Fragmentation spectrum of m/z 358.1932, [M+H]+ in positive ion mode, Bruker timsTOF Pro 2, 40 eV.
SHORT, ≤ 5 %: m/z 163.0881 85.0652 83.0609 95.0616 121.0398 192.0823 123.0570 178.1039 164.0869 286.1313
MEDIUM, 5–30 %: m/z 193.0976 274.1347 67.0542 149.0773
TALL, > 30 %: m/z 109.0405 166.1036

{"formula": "C20H24FN3O2", "precursor_ion": "C20H25FN3O2+", "rdbe": "10", "groups": "amide; benzene ring; pyrazole; aryl fluoride", "smiles": "c1cc(CC2(NC(=O)c3cnn(C4CCOCC4)c3C)CC2)ccc1F", "name": "N-{1-[(4-fluorophenyl)methyl]cyclopropyl}-5-methyl-1-(oxan-4-yl)-1H-pyrazole-4-carboxamide"}
